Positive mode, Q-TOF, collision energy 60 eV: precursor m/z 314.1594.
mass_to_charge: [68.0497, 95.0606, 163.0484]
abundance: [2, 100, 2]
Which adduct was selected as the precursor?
[M+H]+
What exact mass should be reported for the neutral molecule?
313.1514
Formula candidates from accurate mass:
C13H25F2NO3S (-0.6 ppm), C11H19F4N5O (-1.4 ppm), C14H18F3N5 (+2.2 ppm), C13H20FN5O3 (-9.2 ppm); 24 CHNOPSFCl formulas within 10 ppm
Formula:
C14H18F3N5
Annotated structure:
Cn1cc(CN(Cc2nccn2CC(F)(F)F)C2CC2)cn1
Chemical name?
N-[(1-methyl-1H-pyrazol-4-yl)methyl]-N-{[1-(2,2,2-trifluoroethyl)-1H-imidazol-2-yl]methyl}cyclopropanamine
